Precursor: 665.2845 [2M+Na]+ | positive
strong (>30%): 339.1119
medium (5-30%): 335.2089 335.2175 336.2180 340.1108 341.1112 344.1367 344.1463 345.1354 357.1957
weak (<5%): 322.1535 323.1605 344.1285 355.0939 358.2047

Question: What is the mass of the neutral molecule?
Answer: 321.1477
Question: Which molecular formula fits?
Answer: C19H19N3O2
Question: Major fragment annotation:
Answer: 344.1367 C19H19N3NaO2+
Question: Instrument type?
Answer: Bruker timsTOF Pro 2
Question: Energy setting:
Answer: 20 eV
Question: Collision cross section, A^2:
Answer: 254.8
